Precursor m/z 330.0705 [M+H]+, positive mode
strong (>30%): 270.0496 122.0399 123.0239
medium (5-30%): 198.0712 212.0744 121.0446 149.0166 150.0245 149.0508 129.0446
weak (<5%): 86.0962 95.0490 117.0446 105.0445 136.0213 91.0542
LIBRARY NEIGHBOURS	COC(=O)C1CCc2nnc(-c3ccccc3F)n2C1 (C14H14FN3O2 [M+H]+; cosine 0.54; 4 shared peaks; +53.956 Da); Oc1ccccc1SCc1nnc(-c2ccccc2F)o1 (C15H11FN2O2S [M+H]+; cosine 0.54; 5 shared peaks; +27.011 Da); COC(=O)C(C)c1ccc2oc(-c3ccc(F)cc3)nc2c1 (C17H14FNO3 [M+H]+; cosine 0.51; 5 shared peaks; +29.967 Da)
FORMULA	C16H12FN3O2S
FRAGMENTS	270.0496 C14H9FN3S+, 129.0446 C8H5N2+
NEUTRAL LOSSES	C2H4O2 (acetic acid) to 270.0496
SMILES	O=C(O)CSc1nnc(-c2ccc(F)cc2)n1-c1ccccc1
INSTRUMENT	Orbitrap ID-X
COLLISION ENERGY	60% (normalized)
